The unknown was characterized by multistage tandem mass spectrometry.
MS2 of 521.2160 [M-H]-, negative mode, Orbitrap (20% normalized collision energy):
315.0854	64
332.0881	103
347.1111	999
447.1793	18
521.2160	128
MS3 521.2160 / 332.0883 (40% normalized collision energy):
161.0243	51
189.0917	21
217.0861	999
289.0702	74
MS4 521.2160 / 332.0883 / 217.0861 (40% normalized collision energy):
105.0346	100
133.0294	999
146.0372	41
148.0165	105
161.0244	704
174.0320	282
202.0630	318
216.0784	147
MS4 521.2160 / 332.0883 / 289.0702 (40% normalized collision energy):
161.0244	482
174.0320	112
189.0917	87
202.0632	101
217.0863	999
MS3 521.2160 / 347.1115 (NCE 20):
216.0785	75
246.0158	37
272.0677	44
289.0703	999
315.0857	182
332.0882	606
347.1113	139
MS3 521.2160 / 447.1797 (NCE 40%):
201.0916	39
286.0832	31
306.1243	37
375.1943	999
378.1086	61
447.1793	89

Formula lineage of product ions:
C30H33O8-, minus C13H17O gives C17H16O7-, minus C4H3O4 gives C13H13O3-
C30H33O8-, minus C13H17O gives C17H16O7-, minus C2H3O gives C15H13O6-
C30H33O8-, minus C12H14O gives C18H19O7-
C30H33O8-, minus C3H6O2 gives C27H27O6-
State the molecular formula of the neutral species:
C30H34O8
Structure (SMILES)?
COC(=O)C1(Cc2ccc(O)c(CC=C(C)C)c2)OC(=O)C(OC)=C1c1cc(O)c(O)c(CC=C(C)C)c1
